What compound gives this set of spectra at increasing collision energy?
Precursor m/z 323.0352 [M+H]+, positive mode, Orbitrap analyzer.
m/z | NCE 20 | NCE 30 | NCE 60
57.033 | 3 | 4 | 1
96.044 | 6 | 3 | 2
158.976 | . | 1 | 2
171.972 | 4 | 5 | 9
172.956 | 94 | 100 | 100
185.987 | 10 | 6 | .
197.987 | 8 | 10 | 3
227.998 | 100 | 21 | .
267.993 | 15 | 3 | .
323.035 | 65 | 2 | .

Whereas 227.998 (C10H8Cl2NO+) is the most intense fragment under gentle conditions, 172.956 (C7H3Cl2O+) prevails under harsh ones.
{"fragments": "227.998 C10H8Cl2NO+; 172.956 C7H3Cl2O+", "formula": "C15H12Cl2N2O2", "smiles": "O=C(c1ccc(Cl)cc1Cl)N1CC(Oc2ccncc2)C1"}
